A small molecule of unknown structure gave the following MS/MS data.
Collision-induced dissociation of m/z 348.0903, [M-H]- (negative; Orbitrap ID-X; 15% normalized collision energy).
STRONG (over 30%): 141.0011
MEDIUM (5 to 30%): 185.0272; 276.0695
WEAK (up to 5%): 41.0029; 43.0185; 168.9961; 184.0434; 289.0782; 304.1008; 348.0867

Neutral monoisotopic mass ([M-H]-): 348.0903 + 1.0073 = 349.0976 Da
Accurate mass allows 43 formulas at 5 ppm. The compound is C17H19NO5S (-2.3 ppm, 9 rings plus double bonds).
Fragments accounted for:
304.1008 C16H18NO3S-, loss of carbon dioxide (CO2)
276.0695 C14H14NO3S-, loss of C3H4O2
185.0272 C8H9O3S-, loss of C9H9NO2
184.0434 C8H10NO2S-, loss of C9H8O3
168.9961 C7H5O3S-, loss of C10H13NO2
141.0011 C6H5O2S-, loss of C11H13NO3
43.0185 C2H3O-, loss of C15H15NO4S
Candidate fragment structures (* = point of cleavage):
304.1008 *c1cc(S(=O)(=O)N(C)Cc2ccccc2)ccc1OCC
276.0695 *Oc1ccc(S(=O)(=O)N(C)Cc2ccccc2)cc1*
185.0272 *c1cc(S(*)(=O)=O)ccc1OCC
184.0434 *S(=O)(=O)N(C)Cc1ccccc1
The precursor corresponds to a C17H19NO5S species with structure CCOc1ccc(S(=O)(=O)N(C)Cc2ccccc2)cc1C(=O)O.
